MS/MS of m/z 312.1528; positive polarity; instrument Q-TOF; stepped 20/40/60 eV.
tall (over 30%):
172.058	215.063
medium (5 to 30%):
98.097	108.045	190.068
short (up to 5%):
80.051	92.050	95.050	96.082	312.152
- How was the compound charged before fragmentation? [M+H]+
- What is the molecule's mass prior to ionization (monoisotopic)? 311.1445
- Formula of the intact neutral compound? C15H19F2N3O2
- Major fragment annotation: 215.063 C9H9F2N2O2+, 172.058 C8H8F2NO+, 108.045 C6H6NO+, 98.097 C6H12N+
- Identify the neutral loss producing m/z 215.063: C6H11N
- Structure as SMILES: C=C1CCN(C(=O)NCc2cc(OCC(F)F)ccn2)CC1
